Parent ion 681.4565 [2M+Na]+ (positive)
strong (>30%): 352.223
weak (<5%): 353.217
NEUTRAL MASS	329.2328
FORMULA	C17H27N7
FRAGMENTS	352.223 C17H27N7Na+
INSTRUMENT	Bruker timsTOF Pro 2
COLLISION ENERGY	20 eV
CCS	267.3
